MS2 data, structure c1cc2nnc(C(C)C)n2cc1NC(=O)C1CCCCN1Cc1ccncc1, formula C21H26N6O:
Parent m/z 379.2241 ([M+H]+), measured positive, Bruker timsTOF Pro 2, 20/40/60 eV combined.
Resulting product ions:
**Tall (> 30 %)** 175.124 [C11H15N2+] 379.225 [C21H27N6O+]
**Medium (5–30 %)** 92.050 [C6H6N+] 177.114 [C9H13N4+]
**Short (≤ 5 %)** 108.057 147.092 [C9H11N2+]
Collision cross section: 205.7
